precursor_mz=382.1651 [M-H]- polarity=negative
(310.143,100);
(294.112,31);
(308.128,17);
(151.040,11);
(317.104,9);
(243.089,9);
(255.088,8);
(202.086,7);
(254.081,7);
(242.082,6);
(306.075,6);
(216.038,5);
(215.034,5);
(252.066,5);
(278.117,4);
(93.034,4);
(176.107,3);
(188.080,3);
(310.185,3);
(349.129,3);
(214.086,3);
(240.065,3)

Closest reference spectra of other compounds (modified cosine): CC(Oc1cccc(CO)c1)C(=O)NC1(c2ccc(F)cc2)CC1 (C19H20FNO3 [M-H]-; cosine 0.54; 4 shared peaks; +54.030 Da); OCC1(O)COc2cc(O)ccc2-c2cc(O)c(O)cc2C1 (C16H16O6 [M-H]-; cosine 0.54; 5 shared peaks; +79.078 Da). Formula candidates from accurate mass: C22H25NO5 (-2.3 ppm), C15H30FN3O3S2 (+2.9 ppm), C16H30ClNO7 (+3.4 ppm); 37 CHNOPSFCl formulas within 5 ppm. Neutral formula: C22H25NO5. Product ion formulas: 317.104 C20H15NO3-, 310.143 C19H20NO3-, 308.128 C19H18NO3-, 294.112 C18H16NO3-, 243.089 C14H13NO3-. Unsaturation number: 11. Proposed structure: COc1ccc(C2(O)c3c(ccc(CC=C(C)C)c3O)NC(=O)C2OC)cc1. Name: peniprequinolone. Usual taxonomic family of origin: Trichocomaceae. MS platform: Orbitrap ID-X. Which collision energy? 45% (normalized).
